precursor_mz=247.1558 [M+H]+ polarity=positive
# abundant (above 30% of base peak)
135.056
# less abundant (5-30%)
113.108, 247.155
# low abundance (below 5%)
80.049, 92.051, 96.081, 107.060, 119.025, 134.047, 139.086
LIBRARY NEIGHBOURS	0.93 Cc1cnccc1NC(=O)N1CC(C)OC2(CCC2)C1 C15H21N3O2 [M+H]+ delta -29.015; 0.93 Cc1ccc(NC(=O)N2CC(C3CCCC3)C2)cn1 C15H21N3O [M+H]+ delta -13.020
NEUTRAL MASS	246.1481
FORMULA	C13H18N4O
FRAGMENTS	135.056 C7H7N2O+; 119.025 C6H3N2O+; 113.108 C6H13N2+; 96.081 C6H10N+
SMILES	Cc1cc(NC(=O)N2CC3CCC2CN3)ccn1
INSTRUMENT	Bruker timsTOF Pro 2
COLLISION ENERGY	20/40/60 eV combined
CCS	162.5
